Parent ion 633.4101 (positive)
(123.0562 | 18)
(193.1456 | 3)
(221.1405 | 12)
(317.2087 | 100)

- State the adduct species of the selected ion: [2M+H]+
- What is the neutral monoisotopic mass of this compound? 316.2012
- Chemical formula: C16H24N6O
- Assigned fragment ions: 317.2087 C16H25N6O+, 221.1405 C11H17N4O+, 123.0562 C6H7N2O+
- Key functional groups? amide; piperidine; pyrazole
- What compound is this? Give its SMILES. Cc1c(C(=O)N2CCC(c3nncn3C(C)C)CC2)cnn1C
- MS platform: Bruker timsTOF Pro 2
- CE: 40 eV
- CCS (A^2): 250.8
